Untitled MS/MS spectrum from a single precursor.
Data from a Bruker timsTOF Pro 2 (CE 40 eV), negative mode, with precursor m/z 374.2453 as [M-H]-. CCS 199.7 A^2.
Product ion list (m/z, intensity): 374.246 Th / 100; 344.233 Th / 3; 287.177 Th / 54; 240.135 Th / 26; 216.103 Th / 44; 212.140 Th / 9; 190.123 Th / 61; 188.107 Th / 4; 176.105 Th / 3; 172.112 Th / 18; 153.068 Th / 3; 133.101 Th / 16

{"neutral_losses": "C4H9NO (morpholine) to 287.177", "formula": "C21H33N3O3", "smiles": "C1COCCN1C(C)(C)CNC(=O)CNC(=O)c1ccc(C(C)(C)C)cc1"}
